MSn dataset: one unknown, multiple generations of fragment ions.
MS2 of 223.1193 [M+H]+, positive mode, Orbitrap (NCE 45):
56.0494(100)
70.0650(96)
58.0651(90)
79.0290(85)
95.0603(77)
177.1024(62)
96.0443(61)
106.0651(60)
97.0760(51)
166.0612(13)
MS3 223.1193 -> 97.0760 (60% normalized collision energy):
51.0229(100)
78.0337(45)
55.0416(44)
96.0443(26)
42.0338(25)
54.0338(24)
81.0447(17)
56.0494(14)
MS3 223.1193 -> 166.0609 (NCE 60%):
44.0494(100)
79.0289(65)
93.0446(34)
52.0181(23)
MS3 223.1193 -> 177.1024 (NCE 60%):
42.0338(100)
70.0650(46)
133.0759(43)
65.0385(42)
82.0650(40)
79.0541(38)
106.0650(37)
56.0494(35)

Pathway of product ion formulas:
C10H15N4O2+ -(C5H6N2O2)-> C5H9N2+
C10H15N4O2+ -(C3H7N)-> C7H8N3O2+
C10H15N4O2+ -(H2N2O)-> C10H13N2O+
Q: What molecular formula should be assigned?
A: C10H14N4O2
Q: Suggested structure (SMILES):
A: N1(c2ccc(C(=O)O)nn2)CCN(C)CC1
